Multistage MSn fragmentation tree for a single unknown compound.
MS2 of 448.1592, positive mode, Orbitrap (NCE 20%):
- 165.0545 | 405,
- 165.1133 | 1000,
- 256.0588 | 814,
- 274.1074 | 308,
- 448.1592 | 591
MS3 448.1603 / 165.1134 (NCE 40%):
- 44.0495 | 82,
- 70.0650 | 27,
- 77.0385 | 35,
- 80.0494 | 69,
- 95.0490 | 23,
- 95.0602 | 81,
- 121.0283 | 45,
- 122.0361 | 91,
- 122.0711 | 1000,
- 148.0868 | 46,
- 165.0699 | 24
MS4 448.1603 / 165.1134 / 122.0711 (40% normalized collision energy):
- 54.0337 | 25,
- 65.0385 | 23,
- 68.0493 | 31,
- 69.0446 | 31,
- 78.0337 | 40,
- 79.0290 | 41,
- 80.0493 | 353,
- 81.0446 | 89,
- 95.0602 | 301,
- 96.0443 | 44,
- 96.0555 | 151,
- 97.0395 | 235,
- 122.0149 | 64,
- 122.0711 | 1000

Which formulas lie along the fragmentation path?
C24H23FN5OS+, minus C16H10FNOS gives C8H13N4+, minus C2H5N gives C6H8N3+
Q: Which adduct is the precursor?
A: [M+H]+
Q: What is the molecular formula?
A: C24H22FN5OS
Q: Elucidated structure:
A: C1CN(c2ncccn2)CCN1C(=O)Cc1c(Sc2cccc(F)c2)[nH]c2ccccc12
Q: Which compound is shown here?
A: 2-{2-[(3-FLUOROPHENYL)SULFANYL]-1H-INDOL-3-YL}-1-[4-(PYRIMIDIN-2-YL)PIPERAZIN-1-YL]ETHAN-1-ONE
